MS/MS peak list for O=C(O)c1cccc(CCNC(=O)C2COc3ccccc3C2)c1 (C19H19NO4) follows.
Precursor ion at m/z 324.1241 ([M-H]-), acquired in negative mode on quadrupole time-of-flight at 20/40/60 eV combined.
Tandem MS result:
**+++ (>30%)** 324.124 / 133.066
**++ (5-30%)** 280.134 / 176.072 / 158.061 / 146.061 / 147.045
**+ (<5%)** 131.051 / 91.056 / 119.051
Collision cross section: 179.1
